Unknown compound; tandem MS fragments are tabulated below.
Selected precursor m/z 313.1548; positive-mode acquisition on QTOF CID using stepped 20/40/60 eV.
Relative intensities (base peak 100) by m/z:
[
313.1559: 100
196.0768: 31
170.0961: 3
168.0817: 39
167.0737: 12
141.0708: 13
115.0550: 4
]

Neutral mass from [M+H]+: 313.1548 - 1.0073 = 312.1475 Da.
38 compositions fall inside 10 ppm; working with C18H20N2O3 (+0.4 ppm; RDBE 10).
The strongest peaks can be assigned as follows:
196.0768 C13H10NO+, loss of C5H11NO2
168.0817 C12H10N+, loss of C6H11NO3
167.0737 C12H9N+, loss of C6H12NO3
These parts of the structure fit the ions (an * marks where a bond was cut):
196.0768 *C(=O)c1ccc(-c2ccccc2)nc1C
168.0817 *c1ccc(-c2ccccc2)nc1C
167.0737 *c1ccc(-c2ccccc2)nc1C
Identity: 3-methyl-4-[(2-methyl-6-phenylpyridin-3-yl)formamido]butanoic acid, C18H20N2O3, structure Cc1nc(-c2ccccc2)ccc1C(=O)NCC(C)CC(=O)O.
